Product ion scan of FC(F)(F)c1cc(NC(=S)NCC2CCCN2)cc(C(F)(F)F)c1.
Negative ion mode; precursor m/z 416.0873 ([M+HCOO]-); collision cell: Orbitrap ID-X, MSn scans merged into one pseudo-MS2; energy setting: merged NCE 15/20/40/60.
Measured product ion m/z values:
mz:
336.094,370.081,228.025,253.020,213.014,267.036,238.009,220.019
rel. int.:
100,97,76,23,6,6,4,3
ann:
-,C14H14F6N3S-,-,-,C8H3F6-,-,-,-
